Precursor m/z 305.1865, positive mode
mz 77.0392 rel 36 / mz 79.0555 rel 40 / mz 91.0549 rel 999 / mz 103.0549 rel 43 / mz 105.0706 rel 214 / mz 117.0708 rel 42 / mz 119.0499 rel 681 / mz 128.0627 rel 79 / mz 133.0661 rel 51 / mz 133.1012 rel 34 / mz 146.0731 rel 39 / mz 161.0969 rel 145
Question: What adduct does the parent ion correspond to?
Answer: [M+H]+
Question: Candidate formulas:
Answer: C10H24N8OS (-0.5 ppm), C17H24N2O3 (+1.7 ppm), C15H21FN6 (-6.4 ppm), C17H24F4 (-7.2 ppm), C14H28N2O3S (-9.3 ppm); 15 CHNOPSFCl formulas within 10 ppm
Question: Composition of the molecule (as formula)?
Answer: C17H24N2O3
Question: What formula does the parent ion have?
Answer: C17H25N2O3+
Question: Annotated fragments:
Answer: 161.0969 C11H13O+, 128.0627 C10H8+, 119.0499 C8H7O+, 105.0706 C8H9+, 91.0549 C7H7+
Question: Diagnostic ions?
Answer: 91.0549 = benzyl/tropylium; 77.0392 = phenyl
Question: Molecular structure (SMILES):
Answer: CC1OCCN(Cc2cccc3c2OC(C)(C)C3)C1C(N)=O
Question: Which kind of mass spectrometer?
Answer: Bruker timsTOF Pro 2
Question: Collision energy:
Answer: 60 eV
Question: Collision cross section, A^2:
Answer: 168.6
